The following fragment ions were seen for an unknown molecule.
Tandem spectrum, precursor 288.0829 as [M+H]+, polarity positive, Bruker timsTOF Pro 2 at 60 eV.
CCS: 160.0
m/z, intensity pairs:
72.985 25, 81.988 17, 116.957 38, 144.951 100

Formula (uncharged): C13H18ClNO2S
Title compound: 1-(2-chlorothiophene-3-carbonyl)-6,6-dimethylazepan-4-ol
Elucidated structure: CC1(C)CC(O)CCN(C(=O)c2ccsc2Cl)C1
